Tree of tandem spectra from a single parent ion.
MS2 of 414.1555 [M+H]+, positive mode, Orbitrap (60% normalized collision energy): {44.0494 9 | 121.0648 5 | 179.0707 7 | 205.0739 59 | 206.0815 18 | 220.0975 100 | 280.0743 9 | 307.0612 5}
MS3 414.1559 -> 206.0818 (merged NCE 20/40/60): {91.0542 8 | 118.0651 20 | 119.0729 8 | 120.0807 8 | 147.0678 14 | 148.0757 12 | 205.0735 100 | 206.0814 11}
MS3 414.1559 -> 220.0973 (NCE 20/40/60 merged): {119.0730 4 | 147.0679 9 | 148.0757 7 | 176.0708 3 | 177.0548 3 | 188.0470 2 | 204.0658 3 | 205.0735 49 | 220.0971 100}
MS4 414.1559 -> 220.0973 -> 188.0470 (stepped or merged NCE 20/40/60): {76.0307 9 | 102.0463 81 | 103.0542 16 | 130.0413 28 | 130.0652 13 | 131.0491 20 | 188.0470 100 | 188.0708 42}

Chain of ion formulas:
C22H24NO7+ -(C11H12O4)-> C11H12NO3+
C22H24NO7+ -(C10H10O4)-> C12H14NO3+ -(CH6N)-> C11H8O3+
Which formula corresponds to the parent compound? C22H23NO7
Deduced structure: COc1ccc2c(c1OC)C(=O)OC2C1c2c(cc3c(c2OC)OCO3)CCN1C
Identify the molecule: noscapine
